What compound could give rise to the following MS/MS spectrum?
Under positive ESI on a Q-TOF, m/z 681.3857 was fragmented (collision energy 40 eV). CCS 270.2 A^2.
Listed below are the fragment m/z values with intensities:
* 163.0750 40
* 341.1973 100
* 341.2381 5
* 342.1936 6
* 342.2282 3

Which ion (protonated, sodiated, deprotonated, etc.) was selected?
[2M+H]+
Determine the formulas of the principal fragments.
341.1973 C19H25N4O2+; 163.0750 C10H11O2+
What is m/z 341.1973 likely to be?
C19H25N4O2+
Q: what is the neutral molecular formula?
C19H24N4O2
Sum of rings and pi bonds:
10
Which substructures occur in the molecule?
amide, benzene ring, piperidine
2D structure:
CCCOc1ccc(C(=O)N2CCC(Nc3cccnn3)CC2)cc1
